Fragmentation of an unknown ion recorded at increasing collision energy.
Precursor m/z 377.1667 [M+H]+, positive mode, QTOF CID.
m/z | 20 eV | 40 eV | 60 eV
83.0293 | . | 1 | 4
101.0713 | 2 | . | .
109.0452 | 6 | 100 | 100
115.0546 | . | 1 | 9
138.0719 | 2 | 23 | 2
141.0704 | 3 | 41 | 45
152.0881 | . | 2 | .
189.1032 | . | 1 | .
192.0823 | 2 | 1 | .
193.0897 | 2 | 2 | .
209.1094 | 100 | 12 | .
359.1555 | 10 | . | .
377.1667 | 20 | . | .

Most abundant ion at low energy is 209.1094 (C11H14FN2O+); at high energy it is 109.0452 (C7H6F+).
{"formula": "C23H21FN2O2", "smiles": "O=C(Cc1ccc2ccccc2c1)NC1CCN(Cc2ccc(F)cc2)C1=O"}
